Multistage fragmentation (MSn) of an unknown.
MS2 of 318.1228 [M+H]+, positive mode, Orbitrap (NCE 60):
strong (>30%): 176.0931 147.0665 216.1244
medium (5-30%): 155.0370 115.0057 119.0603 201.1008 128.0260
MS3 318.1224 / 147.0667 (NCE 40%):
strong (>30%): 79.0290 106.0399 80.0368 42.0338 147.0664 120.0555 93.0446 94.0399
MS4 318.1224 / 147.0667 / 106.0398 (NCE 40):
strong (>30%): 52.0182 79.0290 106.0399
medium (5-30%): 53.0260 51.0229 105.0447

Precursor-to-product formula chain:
C14H17ClN7+, minus C7H10ClN3 gives C7H7N4+, minus C2H3N gives C5H4N3+
1. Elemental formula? C14H16ClN7
2. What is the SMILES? Cc1nc(N2CC(Cn3cc(Cl)cn3)C2)c2cnn(C)c2n1
